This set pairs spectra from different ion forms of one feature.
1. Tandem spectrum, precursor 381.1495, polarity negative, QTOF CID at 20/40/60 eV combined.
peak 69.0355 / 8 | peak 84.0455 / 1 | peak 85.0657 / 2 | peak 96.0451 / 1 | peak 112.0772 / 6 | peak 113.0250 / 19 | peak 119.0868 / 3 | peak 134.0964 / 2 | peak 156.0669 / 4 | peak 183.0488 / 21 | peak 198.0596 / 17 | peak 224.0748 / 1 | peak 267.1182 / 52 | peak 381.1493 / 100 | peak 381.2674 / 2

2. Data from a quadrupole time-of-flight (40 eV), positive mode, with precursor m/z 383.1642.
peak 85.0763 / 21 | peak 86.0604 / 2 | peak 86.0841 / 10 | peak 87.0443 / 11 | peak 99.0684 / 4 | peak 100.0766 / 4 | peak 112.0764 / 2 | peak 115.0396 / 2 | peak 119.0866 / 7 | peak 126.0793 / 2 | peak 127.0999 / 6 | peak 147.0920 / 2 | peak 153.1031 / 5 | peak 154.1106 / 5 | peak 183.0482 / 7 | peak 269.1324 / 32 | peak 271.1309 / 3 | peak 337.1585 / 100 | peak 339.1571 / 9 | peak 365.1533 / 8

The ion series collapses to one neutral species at 382.1568 from 381.1495 as [M-H]-; 382.1569 from 383.1642 as [M+H]+.
What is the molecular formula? C18H26N2O5S. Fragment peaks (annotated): from the [M+H]+ precursor, 337.1585 C17H25N2O3S+; 269.1324 C13H21N2O2S+; 87.0443 C4H7O2+; 86.0841 C4H10N2+; 85.0763 C4H9N2+. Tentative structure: CC(C)c1ccc(S(=O)(=O)N2CCN(C(=O)CCCC(=O)O)CC2)cc1. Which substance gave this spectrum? 5-oxo-5-{4-[4-(propan-2-yl)benzenesulfonyl]piperazin-1-yl}pentanoic acid.
